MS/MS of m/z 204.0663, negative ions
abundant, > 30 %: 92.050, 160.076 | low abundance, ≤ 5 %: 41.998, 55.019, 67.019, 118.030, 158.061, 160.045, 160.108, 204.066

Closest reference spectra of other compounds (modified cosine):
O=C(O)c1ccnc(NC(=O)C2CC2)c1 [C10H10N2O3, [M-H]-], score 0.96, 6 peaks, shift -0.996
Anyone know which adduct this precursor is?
[M-H]-
Candidate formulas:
C9H13F2NS (-0.5 ppm), C11H11NO3 (-1.5 ppm), C6H12ClN5O (+2.6 ppm), C5H12N5O2P (+3.5 ppm), C6H11F4NO2 (+4.8 ppm)
Best-fit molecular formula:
C11H11NO3
Annotated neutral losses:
CO2 (carbon dioxide) to 160.076
Proposed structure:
OC(=O)C1(C(=O)Nc2ccccc2)CC1
MS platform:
Orbitrap ID-X
Energy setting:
NCE 30
